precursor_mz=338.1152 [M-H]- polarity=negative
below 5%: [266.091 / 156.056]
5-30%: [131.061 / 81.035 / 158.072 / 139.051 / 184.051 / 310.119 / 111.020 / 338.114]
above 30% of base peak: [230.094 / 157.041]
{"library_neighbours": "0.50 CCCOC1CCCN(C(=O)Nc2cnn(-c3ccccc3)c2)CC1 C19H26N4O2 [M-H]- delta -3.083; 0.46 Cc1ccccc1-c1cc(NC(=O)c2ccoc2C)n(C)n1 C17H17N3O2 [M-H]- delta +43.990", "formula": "C18H17N3O4", "smiles": "CCOC(=O)c1ccn(-c2cccc(NC(=O)c3ccoc3C)c2)n1", "instrument": "Bruker timsTOF Pro 2", "collision_energy": "40 eV", "ccs": "190.8"}
